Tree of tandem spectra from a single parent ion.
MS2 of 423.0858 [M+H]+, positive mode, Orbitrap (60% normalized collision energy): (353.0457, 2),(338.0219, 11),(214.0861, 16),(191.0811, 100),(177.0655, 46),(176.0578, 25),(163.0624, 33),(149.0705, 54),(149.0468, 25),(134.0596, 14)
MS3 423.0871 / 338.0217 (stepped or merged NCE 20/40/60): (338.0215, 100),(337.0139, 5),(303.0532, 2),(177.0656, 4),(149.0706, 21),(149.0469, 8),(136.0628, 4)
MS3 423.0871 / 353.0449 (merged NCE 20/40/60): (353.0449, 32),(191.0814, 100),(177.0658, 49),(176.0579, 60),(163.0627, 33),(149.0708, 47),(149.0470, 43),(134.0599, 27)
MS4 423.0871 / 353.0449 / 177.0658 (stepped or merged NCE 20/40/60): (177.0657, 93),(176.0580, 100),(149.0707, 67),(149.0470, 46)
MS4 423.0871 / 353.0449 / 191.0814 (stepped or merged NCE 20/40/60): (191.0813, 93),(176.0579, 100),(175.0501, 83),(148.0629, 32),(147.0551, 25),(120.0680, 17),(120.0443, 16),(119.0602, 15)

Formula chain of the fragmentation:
C20H21Cl2N2O4+, minus C4H6O gives C16H15Cl2N2O3+, minus C7H6Cl2O gives C9H9N2O2+
C20H21Cl2N2O4+, minus C4H6O gives C16H15Cl2N2O3+, minus C6H4Cl2O gives C10H11N2O2+
Q: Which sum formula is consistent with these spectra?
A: C20H20Cl2N2O4
Q: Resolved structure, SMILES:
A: CN1C(=O)C(C)(C)COc2cc(NC(=O)COc3ccc(Cl)cc3Cl)ccc21
